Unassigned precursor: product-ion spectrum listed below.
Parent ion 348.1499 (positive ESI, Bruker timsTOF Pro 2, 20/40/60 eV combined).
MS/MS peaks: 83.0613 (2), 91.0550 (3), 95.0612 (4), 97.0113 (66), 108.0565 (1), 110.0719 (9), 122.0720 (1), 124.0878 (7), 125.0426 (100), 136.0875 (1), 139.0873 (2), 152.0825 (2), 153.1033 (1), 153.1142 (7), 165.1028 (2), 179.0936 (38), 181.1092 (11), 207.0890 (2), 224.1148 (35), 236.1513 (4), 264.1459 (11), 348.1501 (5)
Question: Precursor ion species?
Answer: [M+H]+
Question: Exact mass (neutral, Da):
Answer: 347.1416
Question: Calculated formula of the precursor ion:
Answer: C16H22N5O2S+
Question: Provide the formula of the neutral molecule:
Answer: C16H21N5O2S
Question: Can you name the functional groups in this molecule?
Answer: lactam; urea; piperazine; thiophene; pyrazole
Question: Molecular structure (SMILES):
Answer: C(CC)(NC(=O)N1CCN(c2cnn(C)c2)C(=O)C1)c1cccs1
